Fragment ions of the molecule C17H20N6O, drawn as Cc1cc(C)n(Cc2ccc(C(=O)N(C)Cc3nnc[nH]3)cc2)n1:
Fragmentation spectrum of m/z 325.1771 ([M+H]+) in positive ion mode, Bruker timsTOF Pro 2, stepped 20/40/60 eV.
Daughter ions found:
tall (>30%): 111.067 [C4H7N4+] / 185.108 [C12H13N2+] / 213.103 [C13H13N2O+] / 229.109 [C12H13N4O+] / 325.178 [C17H21N6O+]. medium (5-30%): 91.055 [C7H7+] / 186.094 / 201.114 [C11H13N4+].
